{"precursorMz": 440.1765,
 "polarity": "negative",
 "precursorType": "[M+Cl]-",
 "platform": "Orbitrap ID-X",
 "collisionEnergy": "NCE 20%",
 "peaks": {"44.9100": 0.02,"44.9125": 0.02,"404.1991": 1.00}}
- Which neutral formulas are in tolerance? C16H31F4N3O2S (-0.5 ppm), C21H34ClF2NS (+0.6 ppm), C15H32N7O2PS (-1.2 ppm), C21H28FN3O4 (+1.8 ppm), C16H28F5N3O3 (+5.0 ppm); 42 CHNOPSFCl formulas within 5 ppm
- What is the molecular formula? C21H28FN3O4
- Which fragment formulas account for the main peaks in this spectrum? 404.1991 C21H27FN3O4-
- Output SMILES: CC1CC(C)CC2(C1)NC(=O)N(CC(=O)NC(C)C(O)c1ccc(F)cc1)C2=O
